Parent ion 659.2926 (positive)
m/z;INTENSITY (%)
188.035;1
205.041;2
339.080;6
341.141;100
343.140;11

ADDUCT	[2M+Na]+
NEUTRAL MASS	318.1514
FORMULA	C16H22N4OS
FRAGMENTS	341.141 C16H22N4NaOS+
GROUPS	urea, pyridine, thiazole
SMILES	CC(C)c1nc(CNC(=O)N(C)C(C)c2cccnc2)cs1
NAME	1-methyl-3-{[2-(propan-2-yl)-1,3-thiazol-4-yl]methyl}-1-[1-(pyridin-3-yl)ethyl]urea
INSTRUMENT	Bruker timsTOF Pro 2
COLLISION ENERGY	40 eV
CCS	239.0
